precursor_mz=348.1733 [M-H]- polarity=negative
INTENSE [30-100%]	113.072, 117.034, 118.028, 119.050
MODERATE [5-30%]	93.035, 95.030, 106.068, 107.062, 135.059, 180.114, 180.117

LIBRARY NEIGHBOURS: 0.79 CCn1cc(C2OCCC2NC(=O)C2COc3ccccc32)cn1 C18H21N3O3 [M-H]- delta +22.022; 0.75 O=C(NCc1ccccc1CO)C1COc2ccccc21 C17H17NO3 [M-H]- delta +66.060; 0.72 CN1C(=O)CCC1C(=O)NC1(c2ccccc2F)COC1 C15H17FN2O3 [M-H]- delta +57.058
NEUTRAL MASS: 349.1802
FORMULA: C18H24FN3O3
FRAGMENTS: 119.050 C8H7O-, 118.028 C7H4NO-, 117.034 C8H5O-, 113.072 C5H9N2O-, 95.030 C6H4F-
SMILES: CN(C)C(=O)N1CCC(C(=O)NC2(c3ccccc3F)COC2)CC1
INSTRUMENT: Bruker timsTOF Pro 2
COLLISION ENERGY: 60 eV
CCS: 186.4
